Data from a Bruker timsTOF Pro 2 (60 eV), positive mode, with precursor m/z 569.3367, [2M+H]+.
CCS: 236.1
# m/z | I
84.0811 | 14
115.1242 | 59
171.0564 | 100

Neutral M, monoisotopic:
284.1637
Which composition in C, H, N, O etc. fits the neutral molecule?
C16H20N4O
Functional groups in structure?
amide, secondary amine, benzene ring, pyrrolidine, pyrazole
Compound:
methyl({[1-(3-phenyl-1H-pyrazole-4-carbonyl)pyrrolidin-3-yl]methyl})amine
Output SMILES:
CNCC1CCN(C(=O)c2c[nH]nc2-c2ccccc2)C1
